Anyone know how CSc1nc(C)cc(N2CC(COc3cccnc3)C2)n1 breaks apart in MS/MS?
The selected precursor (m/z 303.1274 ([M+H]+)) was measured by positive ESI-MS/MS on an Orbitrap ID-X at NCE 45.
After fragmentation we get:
96.0442/0.06 [C5H6NO+]; 133.0520/0.04 [C8H7NO+]; 139.0323/0.05 [C6H7N2S+]; 148.0755/0.08 [C9H10NO+]; 156.0587/0.02 [C6H10N3S+]; 166.0433/0.06 [C7H8N3S+]; 168.0588/1.00 [C7H10N3S+]; 179.0639/0.02 [C9H11N2S+]; 194.0744/0.04 [C9H12N3S+]; 208.0901/0.28 [C10H14N3S+]; 303.1271/0.17 [C15H19N4OS+]
